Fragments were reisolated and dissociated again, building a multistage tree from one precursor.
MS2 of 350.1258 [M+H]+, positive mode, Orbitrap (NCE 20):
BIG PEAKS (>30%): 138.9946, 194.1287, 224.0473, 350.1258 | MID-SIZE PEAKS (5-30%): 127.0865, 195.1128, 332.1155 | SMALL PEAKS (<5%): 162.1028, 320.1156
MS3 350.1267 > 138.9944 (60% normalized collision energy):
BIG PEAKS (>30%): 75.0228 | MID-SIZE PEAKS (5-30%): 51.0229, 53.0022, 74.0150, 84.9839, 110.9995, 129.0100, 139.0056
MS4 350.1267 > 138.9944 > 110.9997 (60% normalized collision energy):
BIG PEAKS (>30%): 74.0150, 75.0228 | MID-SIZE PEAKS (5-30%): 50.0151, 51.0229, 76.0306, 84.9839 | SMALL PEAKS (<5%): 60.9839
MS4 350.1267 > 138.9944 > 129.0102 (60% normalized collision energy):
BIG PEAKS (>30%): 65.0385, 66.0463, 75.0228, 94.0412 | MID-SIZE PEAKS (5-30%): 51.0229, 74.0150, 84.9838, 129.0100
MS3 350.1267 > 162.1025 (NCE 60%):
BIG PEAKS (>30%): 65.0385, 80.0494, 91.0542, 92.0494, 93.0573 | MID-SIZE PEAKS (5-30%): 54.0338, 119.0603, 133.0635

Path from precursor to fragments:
C17H21ClN3O3+ -(C10H17N3O2)-> C7H4ClO+ -(CO)-> C6H4Cl+
C17H21ClN3O3+ -(C8H9ClO3)-> C9H12N3+
1. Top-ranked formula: C17H20ClN3O3
2. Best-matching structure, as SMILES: COCCn1cc(C2OCCC2NC(=O)c2ccc(Cl)cc2)cn1
